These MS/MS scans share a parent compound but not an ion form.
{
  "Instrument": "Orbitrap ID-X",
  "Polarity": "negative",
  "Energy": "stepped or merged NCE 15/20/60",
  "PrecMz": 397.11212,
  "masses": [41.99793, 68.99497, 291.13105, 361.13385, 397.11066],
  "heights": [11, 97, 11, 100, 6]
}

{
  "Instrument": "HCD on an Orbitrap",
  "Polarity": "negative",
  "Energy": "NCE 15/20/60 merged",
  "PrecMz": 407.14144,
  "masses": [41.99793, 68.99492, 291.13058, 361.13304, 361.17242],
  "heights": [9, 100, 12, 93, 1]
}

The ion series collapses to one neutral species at 362.1427 from 397.11212 as [M+Cl]-; 362.1432 from 407.14144 as [M+HCOO]-.
State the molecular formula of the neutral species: C14H20F6N2O2
Note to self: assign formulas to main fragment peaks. from the [M+Cl]- precursor, 361.13385 C14H19F6N2O2-, 291.13105 C11H17F6N2-, 41.99793 CNO-
Which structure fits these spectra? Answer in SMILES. CC1(C)CC(NC(=O)C(F)(F)F)CC(C)(CNC(=O)C(F)(F)F)C1
